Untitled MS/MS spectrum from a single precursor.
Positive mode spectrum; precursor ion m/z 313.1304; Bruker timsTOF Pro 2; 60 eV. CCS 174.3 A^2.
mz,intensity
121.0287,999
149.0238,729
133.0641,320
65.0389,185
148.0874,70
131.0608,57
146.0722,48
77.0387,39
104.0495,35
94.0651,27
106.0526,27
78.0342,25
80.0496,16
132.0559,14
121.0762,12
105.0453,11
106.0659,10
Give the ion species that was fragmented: [M+H]+. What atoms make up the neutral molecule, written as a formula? C16H16N4O3. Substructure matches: amide; aniline nitrogen; benzene ring; pyrrolidine. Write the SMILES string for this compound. Nc1ccc(C2CCCN2C(=O)c2ccc3c(c2)OCO3)nn1.
